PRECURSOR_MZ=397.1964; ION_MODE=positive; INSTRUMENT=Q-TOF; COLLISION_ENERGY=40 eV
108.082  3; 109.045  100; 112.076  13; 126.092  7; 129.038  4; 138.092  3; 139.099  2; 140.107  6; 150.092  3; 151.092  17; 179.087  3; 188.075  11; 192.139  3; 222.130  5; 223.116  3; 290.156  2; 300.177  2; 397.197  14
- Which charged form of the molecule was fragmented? [M+H]+
- Monoisotopic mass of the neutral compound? 396.1883
- Determine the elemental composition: C20H29FN2O3S
- Fragment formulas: 151.092 C10H12F+; 112.076 C6H10NO+; 109.045 C7H6F+
- Write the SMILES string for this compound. CN=S1(=O)CCC2(CC1)CN(C(=O)C(C)CCc1ccccc1F)CCO2
